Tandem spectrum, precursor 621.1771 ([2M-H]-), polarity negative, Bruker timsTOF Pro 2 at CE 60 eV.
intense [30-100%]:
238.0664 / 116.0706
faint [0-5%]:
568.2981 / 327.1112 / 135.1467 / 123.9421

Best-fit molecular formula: C15H18ClNO4. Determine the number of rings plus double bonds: 7. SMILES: O=C(O)CCN(C(=O)c1cccc(Cl)c1)C1CCOCC1. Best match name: 3-[1-(3-chlorophenyl)-N-(oxan-4-yl)formamido]propanoic acid.
